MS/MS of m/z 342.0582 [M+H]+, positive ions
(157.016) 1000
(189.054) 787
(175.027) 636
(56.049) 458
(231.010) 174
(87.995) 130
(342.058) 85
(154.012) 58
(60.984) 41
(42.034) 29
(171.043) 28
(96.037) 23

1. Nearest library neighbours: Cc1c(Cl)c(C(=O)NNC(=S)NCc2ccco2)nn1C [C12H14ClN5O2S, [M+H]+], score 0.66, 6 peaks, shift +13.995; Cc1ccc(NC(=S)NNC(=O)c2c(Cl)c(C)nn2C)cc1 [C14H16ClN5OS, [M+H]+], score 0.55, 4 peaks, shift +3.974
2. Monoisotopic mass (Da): 341.0513
3. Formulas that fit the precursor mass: C13H13ClFN5OS (-1.2 ppm), C10H16FN3O5S2 (-1.8 ppm), C9H11F3N5O4P (+2.5 ppm); 52 CHNOPSFCl formulas within 5 ppm
4. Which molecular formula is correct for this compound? C13H13ClFN5OS
5. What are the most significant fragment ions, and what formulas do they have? 231.010 C7H8ClN4OS+, 189.054 C6H10ClN4O+, 157.016 C6H6ClN2O+, 154.012 C7H5FNS+
6. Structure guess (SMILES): Cc1c(Cl)c(C(=O)NNC(=S)Nc2ccc(F)cc2)nn1C
7. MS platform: Orbitrap ID-X, MSn scans merged into one pseudo-MS2
8. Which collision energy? NCE 15/20/40/60 merged
